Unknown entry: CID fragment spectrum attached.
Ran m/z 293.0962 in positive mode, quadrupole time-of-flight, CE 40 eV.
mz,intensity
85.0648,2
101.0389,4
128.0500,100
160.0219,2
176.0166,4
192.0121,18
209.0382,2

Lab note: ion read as [M+H]+, so M = 293.0962 - 1.0073 = 292.0889 Da.
46 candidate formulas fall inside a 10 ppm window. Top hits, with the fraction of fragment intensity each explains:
C14H14ClFN4 -0.6 ppm, 93%
C12H10F2N6O +1.7 ppm, 98%
C14H16N2O3S +2.6 ppm, 100%
C8H17N6O2PS +6.1 ppm, 100%
Tie-break: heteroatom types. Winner C14H16N2O3S (+2.6 ppm, RDBE 8); runner-up C8H17N6O2PS needs more element kinds.
Explaining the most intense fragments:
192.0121 C9H6NO2S+, loss of C5H11NO
176.0166 C9H6NOS+, loss of C5H11NO2
128.0500 C9H6N+, loss of C5H11NO3S
What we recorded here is N-[(oxolan-2-yl)methyl]quinoline-8-sulfonamide, with formula C14H16N2O3S and SMILES C1COC(CNS(=O)(=O)c2cccc3cccnc23)C1.
